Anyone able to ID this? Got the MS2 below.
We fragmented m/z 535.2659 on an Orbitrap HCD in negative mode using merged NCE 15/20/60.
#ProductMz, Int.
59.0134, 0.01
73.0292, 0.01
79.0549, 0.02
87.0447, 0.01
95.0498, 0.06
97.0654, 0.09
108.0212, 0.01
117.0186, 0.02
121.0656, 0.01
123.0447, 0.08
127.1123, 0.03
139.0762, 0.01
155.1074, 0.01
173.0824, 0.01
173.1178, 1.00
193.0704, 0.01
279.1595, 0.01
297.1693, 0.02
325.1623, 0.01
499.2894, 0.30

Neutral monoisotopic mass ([M+Cl]-): 535.2659 - 34.9694 = 500.2965 Da
Even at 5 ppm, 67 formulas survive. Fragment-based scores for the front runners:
C25H39F3N4O3 -1.9 ppm, 98%
C26H43F2N2O3P -2.9 ppm, 97%
C26H44O9 -4.1 ppm, 99%
Parsimony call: C26H44O9 (-4.1 ppm, RDBE 5) beats C25H39F3N4O3, which covers the fragments equally but needs more heteroatom kinds.
Main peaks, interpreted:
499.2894 C26H43O9-, loss of hydrogen chloride (ClH)
173.1178 C9H17O3-, loss of C17H27ClO6
123.0447 C7H7O2-, loss of C19H37ClO7
97.0654 C6H9O-, loss of C20H35ClO8
95.0498 C6H7O-, loss of C20H37ClO8
Explained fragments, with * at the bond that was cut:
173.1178 *OCCCCCCCCC(=O)O
Thus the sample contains Mupirocin (C26H44O9), drawn as C(C)(C(C)O)C1OC1CC1COC(CC(C)=CC(=O)OCCCCCCCCC(=O)O)C(O)C1O.
